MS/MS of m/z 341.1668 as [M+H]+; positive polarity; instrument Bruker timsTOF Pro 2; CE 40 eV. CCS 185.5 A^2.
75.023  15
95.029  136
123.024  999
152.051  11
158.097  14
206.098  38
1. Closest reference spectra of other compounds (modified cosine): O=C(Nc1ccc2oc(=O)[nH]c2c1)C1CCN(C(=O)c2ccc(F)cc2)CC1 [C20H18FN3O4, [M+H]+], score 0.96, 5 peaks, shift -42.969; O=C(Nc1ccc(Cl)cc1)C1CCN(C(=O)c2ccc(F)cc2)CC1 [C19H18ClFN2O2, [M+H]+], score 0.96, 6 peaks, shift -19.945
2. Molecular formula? C20H21FN2O2
3. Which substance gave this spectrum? 1-(4-fluorobenzoyl)-N-(3-methylphenyl)piperidine-4-carboxamide
4. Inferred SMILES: Cc1cccc(NC(=O)C2CCN(C(=O)c3ccc(F)cc3)CC2)c1
